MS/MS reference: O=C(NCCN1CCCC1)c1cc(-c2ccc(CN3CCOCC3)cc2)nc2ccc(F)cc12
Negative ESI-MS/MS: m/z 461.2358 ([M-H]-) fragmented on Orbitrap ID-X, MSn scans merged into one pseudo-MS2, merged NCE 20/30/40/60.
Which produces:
[263.0981 : 529 C17H12FN2- | 301.1338 : 632 C20H17N2O- | 321.1396 : 1000 | 461.2371 : 382 C27H30FN4O2-]
